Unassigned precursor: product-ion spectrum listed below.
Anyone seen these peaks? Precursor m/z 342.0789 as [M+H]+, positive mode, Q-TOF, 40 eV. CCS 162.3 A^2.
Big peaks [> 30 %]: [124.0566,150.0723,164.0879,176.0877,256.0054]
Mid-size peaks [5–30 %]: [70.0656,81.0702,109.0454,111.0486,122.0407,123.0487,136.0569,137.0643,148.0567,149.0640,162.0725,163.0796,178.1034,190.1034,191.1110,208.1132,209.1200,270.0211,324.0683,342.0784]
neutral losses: H2O (water) to 324.0683
formula: C13H15F4NO3S
smiles: O=S(=O)(c1cc(F)ccc1N1CCCC(CO)C1)C(F)(F)F
